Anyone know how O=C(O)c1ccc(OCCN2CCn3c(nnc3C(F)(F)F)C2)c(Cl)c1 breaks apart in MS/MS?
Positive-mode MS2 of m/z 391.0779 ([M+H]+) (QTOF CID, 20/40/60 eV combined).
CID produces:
'151.0359','5.5';'164.0436','2.4' <C5H5F3N3+>;'171.0210','2.0' <C8H8ClO2+>;'191.0546','5.1' <C6H6F3N4+>;'199.0166','2.7' <C9H8ClO3+>;'219.0861','100.0' <C8H10F3N4+>;'254.0585','6.8' <C12H13ClNO3+>;'373.0686','19.7' <C15H13ClF3N4O2+>;'391.0785','33.6' <C15H15ClF3N4O3+>
Ion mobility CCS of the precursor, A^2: 180.6
